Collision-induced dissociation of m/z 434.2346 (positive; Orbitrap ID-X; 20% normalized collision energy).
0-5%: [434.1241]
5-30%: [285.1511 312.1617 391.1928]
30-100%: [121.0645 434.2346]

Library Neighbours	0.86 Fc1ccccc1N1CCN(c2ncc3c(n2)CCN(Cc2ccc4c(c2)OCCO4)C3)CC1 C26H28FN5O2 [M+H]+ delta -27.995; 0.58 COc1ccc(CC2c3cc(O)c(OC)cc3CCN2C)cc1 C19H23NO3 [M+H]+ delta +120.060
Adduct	[M+H]+
Neutral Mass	433.2278
Formula	C25H28FN5O
Fragments	391.1928 C23H24FN4O+; 312.1617 C17H19FN5+; 285.1511 C16H18FN4+; 121.0645 C8H9O+
Groups	methoxy; tertiary amine; aniline nitrogen; benzene ring; piperazine; pyrimidine; aryl fluoride
Smiles	COc1ccccc1CN1CCc2nc(N3CCN(c4ccccc4F)CC3)ncc2C1
Name	1-(2-FLUOROPHENYL)-4-{6-[(2-METHOXYPHENYL)METHYL]-5H,6H,7H,8H-PYRIDO[4,3-D]PYRIMIDIN-2-YL}PIPERAZINE
